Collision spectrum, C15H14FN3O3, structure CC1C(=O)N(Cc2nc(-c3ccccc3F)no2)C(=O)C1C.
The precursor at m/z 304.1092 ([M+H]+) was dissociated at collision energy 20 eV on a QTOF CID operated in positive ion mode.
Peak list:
strong (>30%): 140.0712 [C7H10NO2+]
medium (5-30%): 112.0765 [C6H10NO+] 304.1106 [C15H15FN3O3+]
weak (<5%): 69.0707 [C5H9+] 168.0659
Ion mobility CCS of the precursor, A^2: 166.0
